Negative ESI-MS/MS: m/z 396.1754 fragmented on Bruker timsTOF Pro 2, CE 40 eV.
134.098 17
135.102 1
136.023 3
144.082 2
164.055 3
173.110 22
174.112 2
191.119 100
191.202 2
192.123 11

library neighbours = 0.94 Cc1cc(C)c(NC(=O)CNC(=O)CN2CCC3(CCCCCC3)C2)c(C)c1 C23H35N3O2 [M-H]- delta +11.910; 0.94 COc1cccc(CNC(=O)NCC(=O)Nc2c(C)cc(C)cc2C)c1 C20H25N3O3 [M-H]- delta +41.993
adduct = [M-H]-
neutral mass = 397.1824
candidate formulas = C22H27N3O2S (+0.7 ppm), C14H23N9O5 (+1.2 ppm), C15H24FN9OS (+4.6 ppm), C19H29Cl2N5 (+6.7 ppm), C18H28F4NO2P (+8.3 ppm); 84 CHNOPSFCl formulas within 10 ppm
formula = C22H27N3O2S
fragments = 191.119 C11H15N2O-; 173.110 C11H13N2-; 136.023 C7H6NS-; 134.098 C9H12N-
smiles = Cc1cc(C)c(NC(=O)CNC(=O)CN2CCCSc3ccccc32)c(C)c1
